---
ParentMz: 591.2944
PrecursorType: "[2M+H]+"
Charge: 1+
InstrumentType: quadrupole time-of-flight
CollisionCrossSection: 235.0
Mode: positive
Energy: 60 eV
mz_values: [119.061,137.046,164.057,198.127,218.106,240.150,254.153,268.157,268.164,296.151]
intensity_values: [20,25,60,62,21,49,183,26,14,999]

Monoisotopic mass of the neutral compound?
295.1433
What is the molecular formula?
C16H17N5O
Give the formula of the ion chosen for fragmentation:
C32H35N10O2+
Which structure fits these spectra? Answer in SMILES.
O=c1[nH]nc2ccc(N3CCC(c4ccccc4)CC3)nn12
So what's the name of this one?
6-(4-phenylpiperidin-1-yl)-2H,3H-[1,2,4]triazolo[4,3-b]pyridazin-3-one
